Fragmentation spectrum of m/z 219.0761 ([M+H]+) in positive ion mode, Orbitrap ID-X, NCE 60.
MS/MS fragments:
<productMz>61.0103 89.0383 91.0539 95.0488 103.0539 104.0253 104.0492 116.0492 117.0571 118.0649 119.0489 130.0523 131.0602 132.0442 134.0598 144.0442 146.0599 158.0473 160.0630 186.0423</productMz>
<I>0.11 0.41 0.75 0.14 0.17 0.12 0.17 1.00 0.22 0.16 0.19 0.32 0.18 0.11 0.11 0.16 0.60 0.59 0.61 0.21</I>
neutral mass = 218.0691
precursor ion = C11H11N2O3+
fragments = 160.0630 C9H8N2O+; 158.0473 C9H6N2O+; 130.0523 C8H6N2+
formula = C11H10N2O3
rdbe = 8
groups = carboxylic acid; benzene ring
smiles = Cn1nc(CC(=O)O)c2ccccc2c1=O
